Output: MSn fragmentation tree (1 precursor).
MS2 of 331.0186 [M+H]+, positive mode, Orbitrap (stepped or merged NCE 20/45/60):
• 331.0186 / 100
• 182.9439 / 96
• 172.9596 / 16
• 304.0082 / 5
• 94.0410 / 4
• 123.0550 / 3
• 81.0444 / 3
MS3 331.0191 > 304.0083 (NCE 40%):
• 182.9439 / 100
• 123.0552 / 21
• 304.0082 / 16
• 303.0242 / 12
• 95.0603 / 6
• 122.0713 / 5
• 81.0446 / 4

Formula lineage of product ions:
C14H12BrN4O+ -(CHN)-> C13H11BrN3O+
FORMULA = C14H11BrN4O
SMILES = n12cc(NC(=O)c3cccc(Br)c3)cnc1cc(C)n2
